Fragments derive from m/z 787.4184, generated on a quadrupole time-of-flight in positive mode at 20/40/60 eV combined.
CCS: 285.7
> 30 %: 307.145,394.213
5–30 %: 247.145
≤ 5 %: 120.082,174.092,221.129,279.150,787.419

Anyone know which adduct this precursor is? [2M+H]+
Predicted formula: C23H27N3O3
Write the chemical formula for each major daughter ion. 394.213 C23H28N3O3+; 307.145 C19H19N2O2+; 247.145 C14H19N2O2+; 120.082 C8H10N+
rdbe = 12
What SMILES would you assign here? Cc1ccc(N2CCC(Nc3cccc(C(=O)N4CCOCC4)c3C)C2=O)cc1
Library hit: 3-{[2-methyl-3-(morpholine-4-carbonyl)phenyl]amino}-1-(4-methylphenyl)pyrrolidin-2-one
